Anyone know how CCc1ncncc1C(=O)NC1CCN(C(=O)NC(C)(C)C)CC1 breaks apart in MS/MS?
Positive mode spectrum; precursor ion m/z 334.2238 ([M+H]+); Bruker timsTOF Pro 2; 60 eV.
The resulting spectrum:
below 5%: 67.0544, 131.0613
5-30%: 84.0811, 79.0291, 108.0450
above 30% of base peak: 135.0563, 107.0613, 80.0498
CCS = 183.6
